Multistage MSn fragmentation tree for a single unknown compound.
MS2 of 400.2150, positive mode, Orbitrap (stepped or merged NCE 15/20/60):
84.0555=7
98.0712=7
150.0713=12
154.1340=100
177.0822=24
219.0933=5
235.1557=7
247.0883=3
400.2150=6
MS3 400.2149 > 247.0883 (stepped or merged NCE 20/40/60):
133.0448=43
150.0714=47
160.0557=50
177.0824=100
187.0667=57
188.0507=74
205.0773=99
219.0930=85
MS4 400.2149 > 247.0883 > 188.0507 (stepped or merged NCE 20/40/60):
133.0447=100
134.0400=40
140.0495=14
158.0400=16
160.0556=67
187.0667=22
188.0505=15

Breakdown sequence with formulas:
C21H27FN5O2+ -(C8H15N3)-> C13H12FN2O2+ -(C2H5NO)-> C11H7FNO+
- Which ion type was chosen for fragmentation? [M+H]+
- Molecular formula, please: C21H26FN5O2
- Report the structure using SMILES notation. CC(=O)NC(Cc1c[nH]c2cc(F)ccc12)C(=O)Nc1cc(CC(C)(C)C)[nH]n1
- What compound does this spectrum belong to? N-[3-(2,2-dimethylpropyl)-1H-pyrazol-5-yl]-2-acetamido-3-(6-fluoro-1H-indol-3-yl)propanamide
